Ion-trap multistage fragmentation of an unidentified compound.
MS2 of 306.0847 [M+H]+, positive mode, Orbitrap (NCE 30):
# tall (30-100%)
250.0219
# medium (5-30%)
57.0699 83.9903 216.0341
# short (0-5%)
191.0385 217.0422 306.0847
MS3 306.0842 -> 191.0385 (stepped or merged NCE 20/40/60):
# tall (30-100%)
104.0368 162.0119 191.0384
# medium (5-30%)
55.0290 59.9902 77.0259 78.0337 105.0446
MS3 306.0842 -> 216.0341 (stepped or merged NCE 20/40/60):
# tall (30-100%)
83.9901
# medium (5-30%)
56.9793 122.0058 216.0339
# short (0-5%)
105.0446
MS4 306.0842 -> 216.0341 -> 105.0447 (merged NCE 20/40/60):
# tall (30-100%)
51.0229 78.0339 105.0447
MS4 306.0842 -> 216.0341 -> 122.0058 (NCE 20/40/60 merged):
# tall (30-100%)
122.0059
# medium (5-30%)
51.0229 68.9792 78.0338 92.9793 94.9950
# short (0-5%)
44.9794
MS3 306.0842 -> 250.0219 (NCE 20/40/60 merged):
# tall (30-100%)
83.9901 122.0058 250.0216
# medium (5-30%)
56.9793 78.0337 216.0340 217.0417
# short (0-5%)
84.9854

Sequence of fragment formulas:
C13H16N5S2+ -(C4H10S)-> C9H6N5S+
C13H16N5S2+ -(C4H8)-> C9H8N5S2+
FORMULA	C13H15N5S2
SMILES	CC(C)(C)SCc1nnc2sc(-c3cccnc3)nn12
